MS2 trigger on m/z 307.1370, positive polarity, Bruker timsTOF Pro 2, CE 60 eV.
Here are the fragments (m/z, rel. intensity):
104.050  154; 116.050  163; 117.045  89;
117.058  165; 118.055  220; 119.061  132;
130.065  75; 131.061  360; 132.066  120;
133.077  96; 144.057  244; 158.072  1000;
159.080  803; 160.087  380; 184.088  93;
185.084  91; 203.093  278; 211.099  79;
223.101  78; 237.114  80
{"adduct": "[M+H]+", "formula": "C15H16F2N4O", "name": "N-(2,2-difluorocyclopentyl)-5-(1-methyl-1H-pyrazol-4-yl)pyridine-3-carboxamide", "smiles": "Cn1cc(-c2cncc(C(=O)NC3CCCC3(F)F)c2)cn1"}
